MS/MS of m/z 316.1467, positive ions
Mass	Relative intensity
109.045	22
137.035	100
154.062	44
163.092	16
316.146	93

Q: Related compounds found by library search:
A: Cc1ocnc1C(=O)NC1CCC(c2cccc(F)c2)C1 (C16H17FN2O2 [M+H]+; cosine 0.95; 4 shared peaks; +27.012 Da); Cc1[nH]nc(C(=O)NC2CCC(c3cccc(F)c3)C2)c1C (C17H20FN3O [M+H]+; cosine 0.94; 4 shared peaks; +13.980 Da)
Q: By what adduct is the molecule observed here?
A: [M+H]+
Q: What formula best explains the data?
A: C17H18FN3O2
Q: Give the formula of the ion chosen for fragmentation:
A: C17H19FN3O2+
Q: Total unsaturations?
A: 10
Q: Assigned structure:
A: O=C(NCC1(c2cccc(F)c2)CCC1)c1cc2n(n1)CCO2
Q: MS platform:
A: Bruker timsTOF Pro 2
Q: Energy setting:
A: 20 eV
